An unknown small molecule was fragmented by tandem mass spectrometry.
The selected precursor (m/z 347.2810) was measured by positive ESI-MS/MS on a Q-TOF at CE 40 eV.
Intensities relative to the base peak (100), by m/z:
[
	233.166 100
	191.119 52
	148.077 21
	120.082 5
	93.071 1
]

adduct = [M+H]+
precursor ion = C20H35N4O+
fragments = 233.166 C14H21N2O+, 191.119 C11H15N2O+, 148.077 C9H10NO+, 120.082 C8H10N+
formula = C20H34N4O
smiles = CCCN(CCN1CCN(CC)CC1)C(=O)c1ccc(CC)nc1C
